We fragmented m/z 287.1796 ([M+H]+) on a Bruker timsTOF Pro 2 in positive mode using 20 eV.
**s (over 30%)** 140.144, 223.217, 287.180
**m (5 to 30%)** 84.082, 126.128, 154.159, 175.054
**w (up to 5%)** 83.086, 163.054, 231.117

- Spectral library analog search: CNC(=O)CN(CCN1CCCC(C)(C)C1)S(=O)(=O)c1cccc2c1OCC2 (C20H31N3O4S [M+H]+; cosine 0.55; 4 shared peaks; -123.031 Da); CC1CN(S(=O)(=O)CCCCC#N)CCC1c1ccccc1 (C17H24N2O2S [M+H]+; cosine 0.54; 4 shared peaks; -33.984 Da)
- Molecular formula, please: C14H26N2O2S
- What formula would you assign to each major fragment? 140.144 C9H18N+; 126.128 C8H16N+; 84.082 C5H10N+
- Propose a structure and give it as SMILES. O=S(=O)(CC(C)(C)C#N)N1CCCC(C(C)(C)C)C1
